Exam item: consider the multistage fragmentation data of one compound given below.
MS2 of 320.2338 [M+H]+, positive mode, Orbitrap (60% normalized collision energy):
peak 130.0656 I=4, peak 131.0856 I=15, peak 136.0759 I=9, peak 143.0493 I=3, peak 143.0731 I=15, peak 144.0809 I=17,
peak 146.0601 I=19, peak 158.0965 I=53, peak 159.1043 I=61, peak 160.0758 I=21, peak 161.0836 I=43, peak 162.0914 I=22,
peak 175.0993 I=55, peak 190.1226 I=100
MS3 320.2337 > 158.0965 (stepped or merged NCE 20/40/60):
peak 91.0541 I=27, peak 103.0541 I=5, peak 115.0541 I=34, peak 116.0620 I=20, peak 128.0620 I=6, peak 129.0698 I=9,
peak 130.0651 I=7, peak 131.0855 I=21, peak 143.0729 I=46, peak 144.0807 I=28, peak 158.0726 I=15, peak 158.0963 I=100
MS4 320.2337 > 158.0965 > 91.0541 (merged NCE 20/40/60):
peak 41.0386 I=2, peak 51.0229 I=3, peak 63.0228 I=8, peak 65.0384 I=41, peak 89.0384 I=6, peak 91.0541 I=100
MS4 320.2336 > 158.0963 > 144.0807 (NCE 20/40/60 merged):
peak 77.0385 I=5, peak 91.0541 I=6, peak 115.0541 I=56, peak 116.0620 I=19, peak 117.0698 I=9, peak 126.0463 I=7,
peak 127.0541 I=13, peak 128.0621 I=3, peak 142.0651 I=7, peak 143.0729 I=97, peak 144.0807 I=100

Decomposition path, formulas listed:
C18H30N3O2+ -(C7H18N2O2)-> C11H12N+ -(C4H5N)-> C7H7+
C18H30N3O2+ -(C7H18N2O2)-> C11H12N+ -(CH2)-> C10H10N+
{"formula": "C18H29N3O2", "smiles": "COc1c(N)ccc2c1CCCC(N1CCN(CCO)CC1)C2"}
